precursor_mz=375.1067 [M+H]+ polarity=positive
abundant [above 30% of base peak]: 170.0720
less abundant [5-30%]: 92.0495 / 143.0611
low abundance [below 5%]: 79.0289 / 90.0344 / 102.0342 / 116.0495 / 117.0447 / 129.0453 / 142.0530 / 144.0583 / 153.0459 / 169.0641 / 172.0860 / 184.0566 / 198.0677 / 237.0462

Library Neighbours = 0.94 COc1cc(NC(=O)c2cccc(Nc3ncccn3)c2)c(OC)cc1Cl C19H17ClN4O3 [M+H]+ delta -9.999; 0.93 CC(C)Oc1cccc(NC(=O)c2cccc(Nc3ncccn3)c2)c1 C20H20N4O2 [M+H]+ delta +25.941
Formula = C18H13F3N4O2
Precursor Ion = C18H14F3N4O2+
Fragments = 102.0342 C7H4N+, 92.0495 C6H6N+
Smiles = O=C(Nc1cc(F)cc(OC(F)F)c1)c1cccc(Nc2ncccn2)c1
Instrument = Bruker timsTOF Pro 2
Collision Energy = 60 eV
Ccs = 186.9
